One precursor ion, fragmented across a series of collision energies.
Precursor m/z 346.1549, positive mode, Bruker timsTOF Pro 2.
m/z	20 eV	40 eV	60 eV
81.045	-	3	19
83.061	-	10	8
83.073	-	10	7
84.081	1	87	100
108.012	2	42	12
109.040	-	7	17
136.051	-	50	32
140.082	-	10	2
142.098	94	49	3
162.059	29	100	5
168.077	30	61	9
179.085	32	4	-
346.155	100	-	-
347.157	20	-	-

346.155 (C13H24N5O4S+) rules the low-energy spectrum, and 84.081 (C5H10N+) rules the high-energy one.
Q: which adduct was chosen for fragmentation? [M+H]+. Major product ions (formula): 179.085 C6H15N2O2S+, 168.077 C7H10N3O2+, 162.059 C6H12NO2S+, 142.098 C6H12N3O+, 136.051 C6H6N3O+, 109.040 C5H5N2O+, 108.012 C2H6NO2S+, 84.081 C5H10N+. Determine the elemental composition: C13H23N5O4S. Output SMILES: COCCn1cc(NC(=O)NC2CCN(S(C)(=O)=O)CC2)cn1.
